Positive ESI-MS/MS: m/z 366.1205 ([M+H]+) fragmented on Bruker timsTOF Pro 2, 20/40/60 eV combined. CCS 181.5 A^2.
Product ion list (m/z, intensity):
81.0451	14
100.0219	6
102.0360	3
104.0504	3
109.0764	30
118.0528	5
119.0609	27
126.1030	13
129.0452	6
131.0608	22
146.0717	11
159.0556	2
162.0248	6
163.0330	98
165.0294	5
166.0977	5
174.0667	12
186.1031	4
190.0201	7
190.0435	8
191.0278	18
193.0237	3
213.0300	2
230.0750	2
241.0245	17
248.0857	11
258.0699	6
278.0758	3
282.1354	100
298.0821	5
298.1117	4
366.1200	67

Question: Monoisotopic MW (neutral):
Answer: 365.1122
Question: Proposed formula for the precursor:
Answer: C16H18F2N5OS+
Question: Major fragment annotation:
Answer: 282.1354 C15H16N5O+, 163.0330 C8H7N2S+, 131.0608 C8H7N2+, 119.0609 C7H7N2+, 109.0764 C6H9N2+
Question: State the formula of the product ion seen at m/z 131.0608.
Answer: C8H7N2+
Question: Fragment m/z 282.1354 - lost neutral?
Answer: CH2F2S
Question: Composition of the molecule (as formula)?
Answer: C16H17F2N5OS
Question: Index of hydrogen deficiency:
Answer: 10
Question: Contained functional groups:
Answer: amide; thioether; benzene ring; imidazole; pyrazole
Question: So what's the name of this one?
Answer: 2-{2-[(difluoromethyl)sulfanyl]-1H-1,3-benzodiazol-1-yl}-N-[1-(1H-pyrazol-1-yl)propan-2-yl]acetamide
Question: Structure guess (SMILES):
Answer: CC(Cn1cccn1)NC(=O)Cn1c(SC(F)F)nc2ccccc21
